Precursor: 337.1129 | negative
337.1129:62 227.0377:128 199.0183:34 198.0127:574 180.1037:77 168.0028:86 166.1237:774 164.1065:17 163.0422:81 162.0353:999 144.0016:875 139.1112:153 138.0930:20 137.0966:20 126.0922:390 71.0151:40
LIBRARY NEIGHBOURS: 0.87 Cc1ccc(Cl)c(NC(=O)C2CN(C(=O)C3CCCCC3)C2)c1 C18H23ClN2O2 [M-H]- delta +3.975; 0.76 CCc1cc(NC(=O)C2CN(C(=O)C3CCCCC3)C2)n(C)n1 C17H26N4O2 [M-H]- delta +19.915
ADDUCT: [M-H]-
CANDIDATE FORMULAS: C17H20ClFN2O2 (+1.3 ppm), C15H16F2N4O3 (+3.3 ppm), C13H24FN2O3PS (-8.1 ppm); 67 CHNOPSFCl formulas within 10 ppm
FORMULA: C17H20ClFN2O2
FRAGMENTS: 198.0127 C9H6ClFNO-; 166.1237 C10H16NO-; 144.0016 C6H4ClFN-; 139.1112 C9H15O-; 126.0922 C7H12NO-
SMILES: C1CCC(C(=O)N2CC(C(=O)Nc3cccc(F)c3Cl)C2)CC1
INSTRUMENT: Bruker timsTOF Pro 2
COLLISION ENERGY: 40 eV
CCS: 185.8
